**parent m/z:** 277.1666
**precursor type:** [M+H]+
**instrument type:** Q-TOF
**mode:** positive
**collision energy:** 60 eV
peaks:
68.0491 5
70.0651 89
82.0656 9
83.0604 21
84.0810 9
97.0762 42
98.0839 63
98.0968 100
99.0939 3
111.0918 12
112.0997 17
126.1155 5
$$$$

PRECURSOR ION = C14H21N4O2+
FRAGMENTS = 98.0968 C6H12N+; 98.0839 C5H10N2+; 70.0651 C4H8N+
FORMULA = C14H20N4O2
RDBE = 7
SMILES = CCCN1CCN(Cc2nc(-c3ccco3)no2)CC1
